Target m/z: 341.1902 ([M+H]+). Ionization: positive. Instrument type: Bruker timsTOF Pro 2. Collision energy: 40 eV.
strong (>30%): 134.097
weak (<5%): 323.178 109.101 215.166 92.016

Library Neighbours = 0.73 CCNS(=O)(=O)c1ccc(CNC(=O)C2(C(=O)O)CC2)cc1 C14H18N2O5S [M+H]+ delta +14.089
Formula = C17H28N2O3S
Neutral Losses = H2O (water) to 323.178
Groups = alcohol, secondary amine, sulfonamide, benzene ring
Smiles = CC(NCc1ccc(S(=O)(=O)N(C)C)cc1)C1(O)CCCCC1
